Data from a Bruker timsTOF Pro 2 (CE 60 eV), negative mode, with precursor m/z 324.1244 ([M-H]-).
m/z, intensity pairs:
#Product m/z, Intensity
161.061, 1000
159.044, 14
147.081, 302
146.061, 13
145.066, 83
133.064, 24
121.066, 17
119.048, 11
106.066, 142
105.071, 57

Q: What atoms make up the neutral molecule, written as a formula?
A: C19H19NO4
Q: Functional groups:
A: carboxylic acid; amide; benzene ring
Q: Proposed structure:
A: Cc1cc2c(cc1C)C(C(=O)Nc1cccc(CC(=O)O)c1)CO2
